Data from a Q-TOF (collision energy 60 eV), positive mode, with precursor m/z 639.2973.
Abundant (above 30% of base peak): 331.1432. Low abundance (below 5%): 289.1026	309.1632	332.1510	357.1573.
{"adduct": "[2M+Na]+", "neutral_mass": "308.1536", "formula": "C16H21FN2O3", "fragments": "331.1432 C16H21FN2NaO3+"}
